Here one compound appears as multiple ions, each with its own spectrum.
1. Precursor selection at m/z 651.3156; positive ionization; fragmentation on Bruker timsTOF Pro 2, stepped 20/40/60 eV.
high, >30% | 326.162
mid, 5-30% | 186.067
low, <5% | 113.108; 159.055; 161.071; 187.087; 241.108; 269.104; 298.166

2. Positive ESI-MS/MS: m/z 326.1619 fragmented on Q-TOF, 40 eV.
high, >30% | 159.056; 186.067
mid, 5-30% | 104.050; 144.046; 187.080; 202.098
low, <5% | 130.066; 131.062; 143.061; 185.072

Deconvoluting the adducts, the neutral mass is 325.1542 from 651.3156 as [2M+H]+, 325.1546 from 326.1619 as [M+H]+.
{"formula": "C17H19N5O2", "fragments": "from the [M+H]+ precursor, 186.067 C10H8N3O+; 144.046 C9H6NO+; 130.066 C9H8N+; 104.050 C7H6N+", "smiles": "Cc1ccc(-n2cnnc2)c(C(=O)N2CCN(C3CC3)C(=O)C2)c1", "name": "1-cyclopropyl-4-[5-methyl-2-(4H-1,2,4-triazol-4-yl)benzoyl]piperazin-2-one"}
